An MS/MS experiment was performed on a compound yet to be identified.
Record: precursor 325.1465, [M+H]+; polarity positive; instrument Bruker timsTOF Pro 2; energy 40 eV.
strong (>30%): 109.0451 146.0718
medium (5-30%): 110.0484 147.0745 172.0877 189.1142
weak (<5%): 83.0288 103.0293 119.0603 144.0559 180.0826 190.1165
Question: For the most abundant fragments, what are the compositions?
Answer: 146.0718 C8H8N3+, 109.0451 C7H6F+
Question: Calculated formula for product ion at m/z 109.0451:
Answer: C7H6F+
Question: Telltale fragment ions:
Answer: 109.0451 = fluorobenzyl
Question: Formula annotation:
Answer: C18H17FN4O
Question: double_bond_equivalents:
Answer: 12
Question: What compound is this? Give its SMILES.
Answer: N#Cc1ccnc(N2CCN(C(=O)Cc3cccc(F)c3)CC2)c1
